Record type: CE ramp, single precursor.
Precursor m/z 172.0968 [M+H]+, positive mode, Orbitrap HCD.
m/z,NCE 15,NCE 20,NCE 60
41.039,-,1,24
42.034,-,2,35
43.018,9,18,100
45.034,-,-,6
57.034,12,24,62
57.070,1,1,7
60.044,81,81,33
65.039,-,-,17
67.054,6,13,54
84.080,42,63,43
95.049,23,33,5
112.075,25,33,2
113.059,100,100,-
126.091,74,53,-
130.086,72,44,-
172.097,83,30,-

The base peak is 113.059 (C6H9O2+) when the collision energy is low and 43.018 (C2H3O+) when it is high.
Q: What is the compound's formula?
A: C8H13NO3
Q: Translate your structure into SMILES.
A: CC(NC(C)=O)(C(=O)O)C1CC1
